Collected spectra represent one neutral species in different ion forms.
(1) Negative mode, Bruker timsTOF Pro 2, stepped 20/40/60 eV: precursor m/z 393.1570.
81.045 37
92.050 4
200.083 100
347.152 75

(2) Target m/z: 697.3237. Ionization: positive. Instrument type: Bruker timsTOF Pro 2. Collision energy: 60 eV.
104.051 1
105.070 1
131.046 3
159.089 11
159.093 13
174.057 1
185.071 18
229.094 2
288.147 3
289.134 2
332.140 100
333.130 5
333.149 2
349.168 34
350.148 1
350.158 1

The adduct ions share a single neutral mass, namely 348.1588 from 393.1570 as [M+HCOO]-, 348.1582 from 697.3237 as [2M+H]+.
{"formula": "C20H20N4O2", "fragments": "from the [2M+H]+ precursor, 332.140 C20H18N3O2+, 185.071 C11H9N2O+, 159.093 C10H11N2+", "smiles": "O=C(NCCc1cccc(C(N)=O)c1)c1cnc(C)n1-c1ccccc1", "name": "N-[2-(3-carbamoylphenyl)ethyl]-2-methyl-1-phenyl-1H-imidazole-5-carboxamide"}
